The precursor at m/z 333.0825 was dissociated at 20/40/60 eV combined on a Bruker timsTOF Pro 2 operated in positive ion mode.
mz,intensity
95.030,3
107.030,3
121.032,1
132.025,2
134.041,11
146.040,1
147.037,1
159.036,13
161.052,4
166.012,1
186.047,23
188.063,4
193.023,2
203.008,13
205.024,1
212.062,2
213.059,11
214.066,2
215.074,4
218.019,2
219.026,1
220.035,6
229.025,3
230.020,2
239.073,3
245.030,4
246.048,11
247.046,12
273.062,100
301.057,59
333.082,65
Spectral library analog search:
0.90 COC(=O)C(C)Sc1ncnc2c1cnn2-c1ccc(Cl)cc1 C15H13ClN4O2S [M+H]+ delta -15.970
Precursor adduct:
[M+H]+
Computed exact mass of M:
332.0743
Based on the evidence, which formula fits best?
C15H13FN4O2S
Note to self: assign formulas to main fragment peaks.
301.057 C14H10FN4OS+; 273.062 C13H10FN4S+; 247.046 C11H8FN4S+; 215.074 C11H8FN4+; 213.059 C11H6FN4+
SMILES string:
COC(=O)C(C)Sc1ncnc2c1cnn2-c1ccc(F)cc1
